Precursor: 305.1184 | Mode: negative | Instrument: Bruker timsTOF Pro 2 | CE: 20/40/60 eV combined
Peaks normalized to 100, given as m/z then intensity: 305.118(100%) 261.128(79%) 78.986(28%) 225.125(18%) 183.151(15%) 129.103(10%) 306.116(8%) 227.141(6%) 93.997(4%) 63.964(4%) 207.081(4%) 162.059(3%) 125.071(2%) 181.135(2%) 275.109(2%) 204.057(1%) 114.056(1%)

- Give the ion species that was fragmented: [M-H]-
- Best-fit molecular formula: C12H22N2O5S
- Assigned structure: CCC(C)C(NS(C)(=O)=O)C(=O)N1CCC(C(=O)O)C1
